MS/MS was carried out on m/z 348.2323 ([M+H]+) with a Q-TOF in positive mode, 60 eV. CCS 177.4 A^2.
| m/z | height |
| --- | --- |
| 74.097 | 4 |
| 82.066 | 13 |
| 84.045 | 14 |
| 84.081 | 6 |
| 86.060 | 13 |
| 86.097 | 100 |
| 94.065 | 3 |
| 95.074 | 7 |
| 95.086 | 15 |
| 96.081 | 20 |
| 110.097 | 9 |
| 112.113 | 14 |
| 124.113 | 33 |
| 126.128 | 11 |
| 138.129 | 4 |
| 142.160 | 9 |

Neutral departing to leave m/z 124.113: C8H20N2O3S. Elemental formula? C16H33N3O3S. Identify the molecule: diethyl({3-[1-(morpholine-4-sulfonyl)piperidin-4-yl]propyl})amine. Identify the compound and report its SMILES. CCN(CC)CCCC1CCN(S(=O)(=O)N2CCOCC2)CC1.
